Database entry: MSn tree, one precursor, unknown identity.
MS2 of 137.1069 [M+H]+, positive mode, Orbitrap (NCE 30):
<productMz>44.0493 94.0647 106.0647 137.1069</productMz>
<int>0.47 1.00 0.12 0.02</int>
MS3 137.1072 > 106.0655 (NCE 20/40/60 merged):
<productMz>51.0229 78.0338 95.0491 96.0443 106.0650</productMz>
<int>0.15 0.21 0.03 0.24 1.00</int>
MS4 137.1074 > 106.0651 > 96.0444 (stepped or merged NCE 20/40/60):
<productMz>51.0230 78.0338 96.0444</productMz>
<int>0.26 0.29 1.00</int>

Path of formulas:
C8H13N2+ -(CH5N)-> C7H8N+
Based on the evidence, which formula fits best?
C8H12N2
What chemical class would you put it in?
Amines
Natural-product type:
Alkaloids; Nicotinic acid alkaloids
Identify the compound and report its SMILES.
CNCCc1ccccn1
Which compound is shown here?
betahistine
Reported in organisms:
Caenorhabditis elegans
